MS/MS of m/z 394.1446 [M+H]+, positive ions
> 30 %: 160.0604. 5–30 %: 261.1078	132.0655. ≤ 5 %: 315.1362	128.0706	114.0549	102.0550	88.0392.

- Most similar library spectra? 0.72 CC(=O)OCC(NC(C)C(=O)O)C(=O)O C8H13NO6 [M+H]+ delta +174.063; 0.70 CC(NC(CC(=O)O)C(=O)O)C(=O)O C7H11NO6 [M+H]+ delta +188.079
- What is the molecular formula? C14H23N3O10
- Compound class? Carboxylic acids and derivatives / Pentacarboxylic acids and derivatives
- Functional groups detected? carboxylic acid, tertiary amine
- Structure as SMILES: O=C(O)CN(CCN(CC(=O)O)CC(=O)O)CCN(CC(=O)O)CC(=O)O
- Compound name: Pentetic acid
- Instrument: Orbitrap ID-X
- Collision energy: NCE 30%
